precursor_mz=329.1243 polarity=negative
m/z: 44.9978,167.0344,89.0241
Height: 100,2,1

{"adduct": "[M+HCOO]-", "neutral_mass": "284.1260", "candidate_formulas": "C10H16F4N4O (+0.3 ppm), C14H20O6 (+0.4 ppm), C8H21FN6S2 (+2.8 ppm), C8H21N4O5P (+4.0 ppm), C13H15F3N4 (+4.3 ppm); 13 CHNOPSFCl formulas within 5 ppm", "formula": "C14H20O6", "fragments": "44.9978 CHO2-", "rdbe": "5", "class": "Organic oxygen compounds > Organooxygen compounds > Carbohydrates and carbohydrate conjugates", "np_class": "Shikimates and Phenylpropanoids; Phenylethanoids (C6-C2)", "smiles": "OCC1OC(OCCc2ccccc2)C(O)C(O)C1O", "reported_from": "Rosa gallica, Rhodiola sachalinensis, Rhodiola rosea, Sedum sarmentosum and others", "instrument": "Orbitrap ID-X", "collision_energy": "NCE 20"}
